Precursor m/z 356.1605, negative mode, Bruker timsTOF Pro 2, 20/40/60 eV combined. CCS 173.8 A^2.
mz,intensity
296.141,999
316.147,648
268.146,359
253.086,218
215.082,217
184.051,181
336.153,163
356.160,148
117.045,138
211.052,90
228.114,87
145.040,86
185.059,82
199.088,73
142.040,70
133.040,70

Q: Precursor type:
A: [M-H]-
Q: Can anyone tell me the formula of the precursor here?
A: C17H21F3N3O2-
Q: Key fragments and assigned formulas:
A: 336.153 C17H20F2N3O2-, 316.147 C17H19FN3O2-, 296.141 C17H18N3O2-, 268.146 C16H18N3O-, 228.114 C13H14N3O-, 215.082 C12H11N2O2-, 211.052 C12H7N2O2-, 117.045 C7H5N2-
Q: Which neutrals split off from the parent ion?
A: FH (hydrogen fluoride) to 336.153
Q: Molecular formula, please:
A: C17H22F3N3O2
Q: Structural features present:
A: amide, lactam, aniline nitrogen, benzene ring, trifluoromethyl
Q: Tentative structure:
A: C1(C)CN(CC(=O)N(CC(F)(F)F)C(C)C)c2ccccc2NC1=O
